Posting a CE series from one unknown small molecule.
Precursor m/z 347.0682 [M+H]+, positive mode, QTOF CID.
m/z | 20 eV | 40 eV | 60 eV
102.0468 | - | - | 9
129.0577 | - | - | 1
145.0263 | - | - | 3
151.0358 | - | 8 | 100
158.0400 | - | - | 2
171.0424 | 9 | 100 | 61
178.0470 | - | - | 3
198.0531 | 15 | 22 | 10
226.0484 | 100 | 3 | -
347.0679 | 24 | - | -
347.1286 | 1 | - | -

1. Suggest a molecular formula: C14H13F3N2O3S
2. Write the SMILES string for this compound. c1(-c2nc(CN3CCCS3(=O)=O)co2)ccc(C(F)(F)F)cc1
